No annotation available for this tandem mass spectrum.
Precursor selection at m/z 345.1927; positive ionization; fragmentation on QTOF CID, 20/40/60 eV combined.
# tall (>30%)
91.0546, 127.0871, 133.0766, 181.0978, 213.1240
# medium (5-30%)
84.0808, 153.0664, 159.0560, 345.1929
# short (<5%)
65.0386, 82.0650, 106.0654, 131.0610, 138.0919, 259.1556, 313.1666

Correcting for [M+H]+, the parent compound comes out at 345.1927 - 1.0073 = 344.1854 Da.
With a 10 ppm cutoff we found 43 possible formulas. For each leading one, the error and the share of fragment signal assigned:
C15H25FN4O4 -1.6 ppm, 90%
C18H24N4O3 +1.7 ppm, 99%
C16H29N2O4P -3.1 ppm, 90%
Chosen: C18H24N4O3. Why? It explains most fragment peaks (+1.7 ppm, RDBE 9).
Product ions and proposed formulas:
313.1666 C17H21N4O2+, loss of methanol (CH4O)
159.0560 C9H7N2O+, loss of C9H18N2O2
133.0766 C8H9N2+, loss of C10H16N2O3
131.0610 C8H7N2+, loss of C10H18N2O3
127.0871 C6H11N2O+, loss of C12H14N2O2
106.0654 C7H8N+, loss of C11H17N3O3
91.0546 C7H7+, loss of C11H18N4O3
84.0808 C5H10N+, loss of C13H15N3O3; tetrahydropyridinium (piperidine type)
Annotated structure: 3-methoxy-1-(4-{[3-(4-methylphenyl)-1,2,4-oxadiazol-5-yl]amino}piperidin-1-yl)propan-1-one (C18H24N4O3), c1cc(-c2noc(NC3CCN(C(=O)CCOC)CC3)n2)ccc1C
